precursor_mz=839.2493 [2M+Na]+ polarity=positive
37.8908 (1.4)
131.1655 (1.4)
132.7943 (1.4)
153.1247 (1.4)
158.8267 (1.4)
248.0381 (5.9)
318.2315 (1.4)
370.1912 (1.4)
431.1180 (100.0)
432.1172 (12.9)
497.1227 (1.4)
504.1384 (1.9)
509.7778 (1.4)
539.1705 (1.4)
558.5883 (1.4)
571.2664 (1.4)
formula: C18H24N4O3S2
precursor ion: C36H48N8NaO6S4+
rdbe: 9
groups: sulfone, urea, benzene ring
smiles: O=C(NCCS(=O)(=O)Cc1ccccc1)Nc1nnc(C2CCCCC2)s1
instrument: Bruker timsTOF Pro 2
collision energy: 20 eV
ccs: 278.6
